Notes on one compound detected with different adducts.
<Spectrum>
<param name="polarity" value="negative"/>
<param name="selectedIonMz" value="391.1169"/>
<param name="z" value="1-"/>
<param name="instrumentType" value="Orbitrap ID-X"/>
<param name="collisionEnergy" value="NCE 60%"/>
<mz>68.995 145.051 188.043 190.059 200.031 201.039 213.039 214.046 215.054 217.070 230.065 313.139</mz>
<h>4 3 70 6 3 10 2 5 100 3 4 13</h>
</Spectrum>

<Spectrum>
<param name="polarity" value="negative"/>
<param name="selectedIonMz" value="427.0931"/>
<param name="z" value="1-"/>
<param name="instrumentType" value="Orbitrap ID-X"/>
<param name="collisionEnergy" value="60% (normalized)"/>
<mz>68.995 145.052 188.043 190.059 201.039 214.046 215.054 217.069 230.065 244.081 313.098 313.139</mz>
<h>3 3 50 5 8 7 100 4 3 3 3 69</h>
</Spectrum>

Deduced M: 392.1242 from 391.1169 as [M-H]-, 392.1237 from 427.0931 as [M+Cl]-.
- what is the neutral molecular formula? C14H19F3N6O2S
- Formula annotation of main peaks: from the [M+Cl]- precursor, 313.139 C13H16F3N6-, 68.995 CF3-
- Candidate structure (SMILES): C1CCN(S(C)(=O)=O)C1CNc1nn2c(C(F)(F)F)nnc2c(C)c1C
